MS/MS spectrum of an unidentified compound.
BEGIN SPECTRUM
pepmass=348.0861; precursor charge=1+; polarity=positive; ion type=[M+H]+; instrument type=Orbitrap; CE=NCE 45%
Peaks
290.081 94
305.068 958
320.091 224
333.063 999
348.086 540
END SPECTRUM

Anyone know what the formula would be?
C20H13NO5
SMILES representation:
Cn1c(=O)c2c3c(ccc2c2ccc4cc5c(cc4c21)OCO5)OCO3
Can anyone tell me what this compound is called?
Hydroxysanguinarine
Most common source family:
Papaveraceae
